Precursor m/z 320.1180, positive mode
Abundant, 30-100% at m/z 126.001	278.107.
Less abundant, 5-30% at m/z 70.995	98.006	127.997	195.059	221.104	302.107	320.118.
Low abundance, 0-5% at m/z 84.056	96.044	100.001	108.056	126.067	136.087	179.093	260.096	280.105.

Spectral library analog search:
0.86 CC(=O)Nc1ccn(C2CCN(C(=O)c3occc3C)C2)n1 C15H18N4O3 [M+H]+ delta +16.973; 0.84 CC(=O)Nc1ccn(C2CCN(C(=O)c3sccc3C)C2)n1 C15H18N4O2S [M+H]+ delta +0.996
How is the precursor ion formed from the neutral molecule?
[M+H]+
Mass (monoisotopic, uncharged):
319.1103
What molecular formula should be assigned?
C14H17N5O2S
Give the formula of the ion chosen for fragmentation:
C14H18N5O2S+
What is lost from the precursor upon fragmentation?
H2O (water) to 302.107; C2H2O (ketene) to 278.107
Propose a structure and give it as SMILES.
CC(=O)Nc1ccn(C2CCN(C(=O)c3scnc3C)C2)n1
Instrument:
Bruker timsTOF Pro 2
Which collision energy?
stepped 20/40/60 eV
CCS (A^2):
166.8
